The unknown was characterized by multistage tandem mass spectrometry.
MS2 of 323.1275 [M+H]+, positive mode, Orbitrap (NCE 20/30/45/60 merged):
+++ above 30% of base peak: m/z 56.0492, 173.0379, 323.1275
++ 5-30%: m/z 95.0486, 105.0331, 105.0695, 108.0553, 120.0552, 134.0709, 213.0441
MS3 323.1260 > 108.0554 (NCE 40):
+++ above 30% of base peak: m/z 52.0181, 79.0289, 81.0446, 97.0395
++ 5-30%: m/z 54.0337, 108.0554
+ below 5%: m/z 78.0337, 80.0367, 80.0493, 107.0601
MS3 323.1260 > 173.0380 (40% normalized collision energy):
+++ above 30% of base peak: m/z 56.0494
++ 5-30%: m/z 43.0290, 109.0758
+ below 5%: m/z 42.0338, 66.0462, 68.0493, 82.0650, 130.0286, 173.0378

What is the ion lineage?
C13H19N6O2S+ -(C8H13N3O2S)-> C5H6N3+
C13H19N6O2S+ -(C7H10N4)-> C6H9N2O2S+
Question: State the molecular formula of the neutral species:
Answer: C13H18N6O2S
Question: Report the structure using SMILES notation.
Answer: Cc1nn(C)c(C)c1S(=O)(=O)NC1CN(c2cnccn2)C1
